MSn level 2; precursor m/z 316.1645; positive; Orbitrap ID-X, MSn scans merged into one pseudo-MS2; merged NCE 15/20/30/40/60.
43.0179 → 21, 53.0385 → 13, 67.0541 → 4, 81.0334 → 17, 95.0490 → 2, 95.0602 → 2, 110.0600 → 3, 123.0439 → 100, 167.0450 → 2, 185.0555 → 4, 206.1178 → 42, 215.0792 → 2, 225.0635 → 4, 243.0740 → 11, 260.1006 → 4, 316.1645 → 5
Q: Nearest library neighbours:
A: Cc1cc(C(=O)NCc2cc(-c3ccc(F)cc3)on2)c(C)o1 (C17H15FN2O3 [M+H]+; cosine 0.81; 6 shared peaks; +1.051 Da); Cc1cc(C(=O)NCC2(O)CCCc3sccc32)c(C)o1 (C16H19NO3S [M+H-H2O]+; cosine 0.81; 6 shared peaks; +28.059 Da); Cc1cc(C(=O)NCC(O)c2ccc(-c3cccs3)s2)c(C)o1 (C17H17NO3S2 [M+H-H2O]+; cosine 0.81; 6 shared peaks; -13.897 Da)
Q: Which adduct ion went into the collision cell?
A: [M+H]+
Q: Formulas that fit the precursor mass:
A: C11H22N7O2P (-0.1 ppm), C12H22ClN7O (-0.7 ppm), C14H25ClF3NO (-1.4 ppm), C10H18FN9O2 (+1.5 ppm), C17H21N3O3 (-3.4 ppm); 16 CHNOPSFCl formulas within 5 ppm
Q: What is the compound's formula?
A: C17H21N3O3
Q: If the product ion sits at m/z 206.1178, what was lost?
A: C5H6N2O
Q: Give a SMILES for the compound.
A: Cc1ccc(OC2CCCN(C(=O)c3cc(C)oc3C)C2)nn1
